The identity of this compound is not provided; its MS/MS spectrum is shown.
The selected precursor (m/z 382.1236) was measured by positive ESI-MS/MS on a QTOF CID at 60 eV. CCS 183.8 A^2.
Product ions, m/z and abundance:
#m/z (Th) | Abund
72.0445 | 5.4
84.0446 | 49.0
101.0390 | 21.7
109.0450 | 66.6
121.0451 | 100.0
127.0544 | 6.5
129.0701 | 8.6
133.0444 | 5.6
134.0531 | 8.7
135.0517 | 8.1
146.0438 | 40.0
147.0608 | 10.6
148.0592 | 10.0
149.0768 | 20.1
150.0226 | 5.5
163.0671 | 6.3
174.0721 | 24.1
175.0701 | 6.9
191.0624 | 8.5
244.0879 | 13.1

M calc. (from [M+H]+): 382.1236 - 1.0073 = 381.1163 Da
Mass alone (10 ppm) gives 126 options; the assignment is C17H20FN3O4S, error +1.2 ppm, RDBE 9.
Fragment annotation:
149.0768 C10H10F+, loss of C7H11N3O4S
121.0451 C8H6F+, loss of C9H15N3O4S
109.0450 C7H6F+, loss of C10H15N3O4S; fluorobenzyl
101.0390 C8H5+, loss of C9H16FN3O4S
84.0446 C4H6NO+, loss of C13H15FN2O3S
Explained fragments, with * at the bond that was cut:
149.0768 *C1(c2ccc(F)cc2)CCC1
84.0446 *C1CN(*)CCO1
Confirmed: CS(=O)(=O)N1CCOC(c2nnc(C3(c4ccc(F)cc4)CCC3)o2)C1 (C17H20FN3O4S).
Because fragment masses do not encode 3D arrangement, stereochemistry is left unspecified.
